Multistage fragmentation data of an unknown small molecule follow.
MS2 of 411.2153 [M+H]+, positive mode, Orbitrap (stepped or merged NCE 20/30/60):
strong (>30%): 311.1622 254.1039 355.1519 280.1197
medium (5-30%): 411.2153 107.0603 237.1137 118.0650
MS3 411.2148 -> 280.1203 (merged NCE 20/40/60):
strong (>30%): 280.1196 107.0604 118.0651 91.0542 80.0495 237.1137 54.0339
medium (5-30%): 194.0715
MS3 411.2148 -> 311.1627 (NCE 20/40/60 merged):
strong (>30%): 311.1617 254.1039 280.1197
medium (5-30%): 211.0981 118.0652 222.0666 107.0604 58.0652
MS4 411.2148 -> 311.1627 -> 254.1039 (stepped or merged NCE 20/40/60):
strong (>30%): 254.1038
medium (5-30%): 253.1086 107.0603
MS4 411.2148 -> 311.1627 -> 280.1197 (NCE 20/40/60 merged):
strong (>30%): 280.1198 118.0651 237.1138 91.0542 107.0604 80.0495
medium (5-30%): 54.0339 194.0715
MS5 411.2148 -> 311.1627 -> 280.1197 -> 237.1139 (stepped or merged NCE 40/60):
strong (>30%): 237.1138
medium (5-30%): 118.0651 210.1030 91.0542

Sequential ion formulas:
C21H27N6O3+ -(C6H13NO2)-> C15H14N5O+
C21H27N6O3+ -(C5H8O2)-> C16H19N6O+ -(C3H7N)-> C13H12N5O+
C21H27N6O3+ -(C5H8O2)-> C16H19N6O+ -(CH5N)-> C15H14N5O+ -(CHNO)-> C14H13N4+
Question: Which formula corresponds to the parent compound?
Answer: C21H26N6O3
Question: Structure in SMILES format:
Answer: CN(CCNc1ccc2ncc(-c3ccc(C(N)=O)cc3)n2n1)C(=O)OC(C)(C)C
